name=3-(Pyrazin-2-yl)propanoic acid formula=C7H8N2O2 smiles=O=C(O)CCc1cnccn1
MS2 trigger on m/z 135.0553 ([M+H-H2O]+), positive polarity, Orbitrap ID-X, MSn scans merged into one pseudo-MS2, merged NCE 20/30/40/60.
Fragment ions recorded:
[135.055,36] = C7H7N2O+
[107.060,100] = C6H7N2+
[97.040,13]
[80.049,6]
[79.029,13] = C4H3N2+
[54.034,3]
[53.038,6]
[52.018,24]
